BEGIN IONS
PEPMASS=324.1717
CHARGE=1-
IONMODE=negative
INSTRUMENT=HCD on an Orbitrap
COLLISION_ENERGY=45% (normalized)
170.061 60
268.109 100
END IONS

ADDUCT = [M-H]-
CANDIDATE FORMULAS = C19H23N3O2 (-0.2 ppm), C16H27ClF3N (+1.7 ppm), C11H27N5O4S (+1.8 ppm), C14H26F3N3S (-3.0 ppm), C16H24FN3O3 (-3.7 ppm); 13 CHNOPSFCl formulas within 5 ppm
FORMULA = C19H23N3O2
RDBE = 10
SMILES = CCN(CCNC(=O)c1ccc(-c2ccccc2)[nH]c1=O)C1CC1
